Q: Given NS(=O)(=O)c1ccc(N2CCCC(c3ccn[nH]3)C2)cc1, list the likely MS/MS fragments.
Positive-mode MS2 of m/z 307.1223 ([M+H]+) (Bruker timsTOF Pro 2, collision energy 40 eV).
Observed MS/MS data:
81.045 (23, C4H5N2+), 119.069 (44), 120.074 (37), 121.077 (22, C7H9N2+), 131.060 (19, C8H7N2+), 132.068 (15, C8H8N2+), 133.078 (22), 135.092 (19, C8H11N2+), 145.085 (17), 149.095 (20), 158.097 (22, C11H12N+), 160.076 (13), 161.084 (35), 183.085 (13), 184.088 (16, C11H10N3+), 185.038 (47, C7H9N2O2S+), 198.104 (21, C12H12N3+), 225.069 (42, C10H13N2O2S+), 226.134 (62, C14H16N3+), 242.129 (100)
CCS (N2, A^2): 174.3
